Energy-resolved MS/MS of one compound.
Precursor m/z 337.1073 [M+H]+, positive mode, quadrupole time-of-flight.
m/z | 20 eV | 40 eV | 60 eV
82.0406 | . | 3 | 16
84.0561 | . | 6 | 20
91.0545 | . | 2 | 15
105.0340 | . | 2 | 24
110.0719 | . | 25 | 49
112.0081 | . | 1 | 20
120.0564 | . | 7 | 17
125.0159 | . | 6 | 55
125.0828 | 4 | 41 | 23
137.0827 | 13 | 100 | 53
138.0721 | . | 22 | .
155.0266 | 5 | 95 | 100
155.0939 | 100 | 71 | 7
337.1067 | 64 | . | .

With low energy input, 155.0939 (C6H11N4O+) is the prominent product ion; with high energy input, 155.0266 (C8H8ClO+) is.
{"formula": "C15H17ClN4O3", "smiles": "COc1cc(CC(=O)NC2CCOC2c2ncn[nH]2)ccc1Cl", "name": "2-(4-chloro-3-methoxyphenyl)-N-[(2R,3S)-2-(1H-1,2,4-triazol-5-yl)oxolan-3-yl]acetamide"}
